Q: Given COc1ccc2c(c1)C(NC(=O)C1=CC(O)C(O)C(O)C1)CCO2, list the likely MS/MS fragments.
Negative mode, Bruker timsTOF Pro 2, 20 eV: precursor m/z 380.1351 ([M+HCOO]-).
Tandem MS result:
{"ions": [[380.1344, 4], [334.1291, 89], [316.1194, 100], [298.1080, 44], [290.1032, 8], [288.1238, 22], [260.0930, 18], [111.0446, 27]]}
Ion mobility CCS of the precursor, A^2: 187.7
